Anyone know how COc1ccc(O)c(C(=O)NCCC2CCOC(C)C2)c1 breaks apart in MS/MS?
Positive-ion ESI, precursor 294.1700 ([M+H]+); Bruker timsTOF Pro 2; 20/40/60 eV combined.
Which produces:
mz[95.0494]=0.17(C6H7O+) mz[108.0209]=0.05(C6H4O2+) mz[123.0444]=0.12(C7H7O2+) mz[126.1283]=0.03(C8H16N+) mz[127.1130]=0.03(C8H15O+) mz[144.1388]=0.31(C8H18NO+) mz[151.0394]=1.00(C8H7O3+) mz[294.1709]=0.15(C16H24NO4+)
